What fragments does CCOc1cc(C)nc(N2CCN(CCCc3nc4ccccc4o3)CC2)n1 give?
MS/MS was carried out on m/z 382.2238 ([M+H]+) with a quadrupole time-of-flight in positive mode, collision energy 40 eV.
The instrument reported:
Tall: [152.0824 [C7H10N3O+], 160.0765 [C10H10NO+], 180.1140 [C9H14N3O+]]
Medium: [178.0980 [C9H12N3O+], 203.1187 [C12H15N2O+]]
Short: [206.1295 [C11H16N3O+]]
